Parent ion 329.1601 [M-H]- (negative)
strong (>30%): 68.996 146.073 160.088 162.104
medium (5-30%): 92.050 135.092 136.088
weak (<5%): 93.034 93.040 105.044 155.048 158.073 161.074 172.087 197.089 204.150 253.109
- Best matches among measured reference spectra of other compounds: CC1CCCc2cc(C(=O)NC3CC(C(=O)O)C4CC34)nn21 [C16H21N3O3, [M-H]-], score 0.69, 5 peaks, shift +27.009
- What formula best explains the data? C15H21F3N4O
- Give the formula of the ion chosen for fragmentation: C15H20F3N4O-
- What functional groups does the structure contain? amide, piperidine, pyrimidine, trifluoromethyl
- Assigned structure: N1(c2nc(C)nc(C)c2C)CCCC(C(=O)NCC(F)(F)F)C1
- Which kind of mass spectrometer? Bruker timsTOF Pro 2
- Collision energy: 60 eV
- CCS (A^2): 180.3
